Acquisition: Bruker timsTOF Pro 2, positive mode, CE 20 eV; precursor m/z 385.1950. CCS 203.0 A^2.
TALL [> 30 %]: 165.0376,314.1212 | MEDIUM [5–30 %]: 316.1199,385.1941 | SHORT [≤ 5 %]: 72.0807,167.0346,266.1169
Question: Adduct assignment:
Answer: [M+H]+
Question: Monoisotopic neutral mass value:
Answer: 384.1871
Question: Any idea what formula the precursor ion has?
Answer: C22H29N2O2S+
Question: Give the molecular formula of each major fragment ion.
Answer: 314.1212 C18H20NO2S+; 165.0376 C9H9OS+
Question: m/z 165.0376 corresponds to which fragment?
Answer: C9H9OS+
Question: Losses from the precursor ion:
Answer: C4H9N (pyrrolidine) to 314.1212
Question: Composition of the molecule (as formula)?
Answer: C22H28N2O2S
Question: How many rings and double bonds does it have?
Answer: 10
Question: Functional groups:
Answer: amide; methoxy; tertiary amine; thioether; benzene ring; pyrrolidine
Question: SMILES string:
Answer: COc1ccc(C(CNC(=O)c2ccc(CSC)cc2)N2CCCC2)cc1
